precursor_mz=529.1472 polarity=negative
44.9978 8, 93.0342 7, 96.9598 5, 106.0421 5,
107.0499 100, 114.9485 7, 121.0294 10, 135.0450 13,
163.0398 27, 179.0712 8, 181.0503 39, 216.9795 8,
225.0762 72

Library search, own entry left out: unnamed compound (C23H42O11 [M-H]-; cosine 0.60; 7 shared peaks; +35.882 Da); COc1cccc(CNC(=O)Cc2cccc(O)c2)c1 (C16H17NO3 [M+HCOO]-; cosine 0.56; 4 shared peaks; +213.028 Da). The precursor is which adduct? [M+Cl]-. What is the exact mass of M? 494.1788. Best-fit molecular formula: C24H30O11. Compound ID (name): challenge-204. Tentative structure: CC(O)C(O)(Cc1ccc(O)cc1)C(=O)OCc1ccc(OC2OC(CO)C(O)C(O)C2O)cc1. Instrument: Orbitrap ID-X. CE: NCE 60.
